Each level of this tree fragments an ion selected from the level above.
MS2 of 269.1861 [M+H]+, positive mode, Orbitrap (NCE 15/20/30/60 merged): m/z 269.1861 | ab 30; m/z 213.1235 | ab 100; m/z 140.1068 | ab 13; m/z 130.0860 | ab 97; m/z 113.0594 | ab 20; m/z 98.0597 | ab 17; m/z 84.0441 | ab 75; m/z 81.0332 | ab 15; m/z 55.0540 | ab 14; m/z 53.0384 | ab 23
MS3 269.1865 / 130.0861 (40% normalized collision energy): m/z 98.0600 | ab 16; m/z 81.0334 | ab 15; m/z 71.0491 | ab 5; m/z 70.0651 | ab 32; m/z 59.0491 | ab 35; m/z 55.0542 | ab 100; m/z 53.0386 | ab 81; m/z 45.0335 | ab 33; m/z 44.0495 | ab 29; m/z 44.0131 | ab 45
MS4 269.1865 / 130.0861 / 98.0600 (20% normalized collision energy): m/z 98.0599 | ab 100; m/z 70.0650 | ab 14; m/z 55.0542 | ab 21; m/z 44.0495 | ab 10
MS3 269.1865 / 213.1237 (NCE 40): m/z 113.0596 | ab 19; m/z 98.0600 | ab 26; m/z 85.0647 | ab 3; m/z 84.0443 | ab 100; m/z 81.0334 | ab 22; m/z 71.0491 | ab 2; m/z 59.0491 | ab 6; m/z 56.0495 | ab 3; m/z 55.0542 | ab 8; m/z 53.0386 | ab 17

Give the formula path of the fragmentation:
C14H25N2O3+, minus C8H13NO gives C6H12NO2+, minus CH4O gives C5H8NO+
C14H25N2O3+, minus C4H8 gives C10H17N2O3+
formula: C14H24N2O3
smiles: COCC1(C(=O)NC2CC(=O)N(C(C)(C)C)C2)CC1
